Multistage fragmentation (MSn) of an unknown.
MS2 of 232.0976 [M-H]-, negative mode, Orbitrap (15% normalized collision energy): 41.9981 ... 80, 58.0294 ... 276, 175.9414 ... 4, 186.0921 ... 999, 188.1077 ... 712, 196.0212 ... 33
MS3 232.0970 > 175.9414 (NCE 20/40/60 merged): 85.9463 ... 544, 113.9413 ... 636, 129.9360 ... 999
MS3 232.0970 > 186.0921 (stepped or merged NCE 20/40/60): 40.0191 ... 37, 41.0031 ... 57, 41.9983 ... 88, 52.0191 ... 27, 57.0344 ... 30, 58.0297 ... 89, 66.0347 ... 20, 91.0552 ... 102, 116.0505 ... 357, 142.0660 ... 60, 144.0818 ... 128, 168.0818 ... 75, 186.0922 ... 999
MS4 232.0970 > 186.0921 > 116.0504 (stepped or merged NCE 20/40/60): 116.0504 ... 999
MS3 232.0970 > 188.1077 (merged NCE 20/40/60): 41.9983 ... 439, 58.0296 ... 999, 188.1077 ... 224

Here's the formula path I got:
C13H14NO3- -(CH2O2)-> C12H12NO- -(C4H6O)-> C8H6N-
C13H14NO3- -(CO2)-> C12H14NO-
1. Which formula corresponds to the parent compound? C13H15NO3
2. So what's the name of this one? 1-acetamido-1,2,3,4-tetrahydronaphthalene-1-carboxylic acid
3. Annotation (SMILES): CC(=O)NC1(C(=O)O)CCCc2ccccc21
